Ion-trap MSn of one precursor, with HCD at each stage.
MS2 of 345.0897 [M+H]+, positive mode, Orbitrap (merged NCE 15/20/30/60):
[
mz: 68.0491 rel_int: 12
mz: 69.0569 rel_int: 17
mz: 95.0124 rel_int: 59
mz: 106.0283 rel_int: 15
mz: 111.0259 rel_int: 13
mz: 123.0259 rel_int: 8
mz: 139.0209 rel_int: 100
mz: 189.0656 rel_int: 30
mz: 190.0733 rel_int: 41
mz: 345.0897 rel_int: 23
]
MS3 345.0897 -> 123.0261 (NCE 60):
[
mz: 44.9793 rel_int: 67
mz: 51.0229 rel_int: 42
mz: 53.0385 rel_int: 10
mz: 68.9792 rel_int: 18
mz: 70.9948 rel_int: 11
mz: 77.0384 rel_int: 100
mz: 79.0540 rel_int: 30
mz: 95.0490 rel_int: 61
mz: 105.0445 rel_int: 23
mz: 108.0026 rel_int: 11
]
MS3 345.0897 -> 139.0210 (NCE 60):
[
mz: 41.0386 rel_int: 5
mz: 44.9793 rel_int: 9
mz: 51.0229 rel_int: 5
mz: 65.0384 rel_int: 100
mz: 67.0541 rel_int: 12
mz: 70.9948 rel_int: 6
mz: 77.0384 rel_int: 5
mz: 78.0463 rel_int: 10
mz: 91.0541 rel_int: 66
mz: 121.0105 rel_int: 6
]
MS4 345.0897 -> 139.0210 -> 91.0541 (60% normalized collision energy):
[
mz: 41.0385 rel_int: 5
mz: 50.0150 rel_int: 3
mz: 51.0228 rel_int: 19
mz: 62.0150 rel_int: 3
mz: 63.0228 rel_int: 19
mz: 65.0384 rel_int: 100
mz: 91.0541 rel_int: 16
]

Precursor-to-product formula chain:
C17H17N2O4S+ -(C10H10N2O3)-> C7H7OS+ -(OS)-> C7H7+
Proposed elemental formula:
C17H16N2O4S
In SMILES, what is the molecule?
Cc1ccc(S(=O)(=O)c2nc(-c3ccco3)oc2NC2CC2)cc1
